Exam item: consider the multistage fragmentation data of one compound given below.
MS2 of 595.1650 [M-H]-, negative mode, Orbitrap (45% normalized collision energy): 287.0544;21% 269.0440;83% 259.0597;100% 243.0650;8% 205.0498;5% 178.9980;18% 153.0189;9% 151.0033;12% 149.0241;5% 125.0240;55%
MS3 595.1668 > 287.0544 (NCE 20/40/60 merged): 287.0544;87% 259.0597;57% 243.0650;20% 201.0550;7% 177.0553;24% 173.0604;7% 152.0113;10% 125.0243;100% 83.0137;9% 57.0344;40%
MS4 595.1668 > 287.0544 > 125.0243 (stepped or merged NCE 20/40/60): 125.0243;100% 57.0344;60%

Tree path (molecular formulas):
C27H31O15- -(C12H20O9)-> C15H11O6- -(C9H6O3)-> C6H5O3-
Q: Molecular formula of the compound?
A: C27H32O15
Q: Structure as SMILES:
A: CC1OC(OCC2OC(Oc3cc(O)cc4c3C(=O)C(O)(Cc3ccc(O)cc3)O4)C(O)C(O)C2O)C(O)C(O)C1O
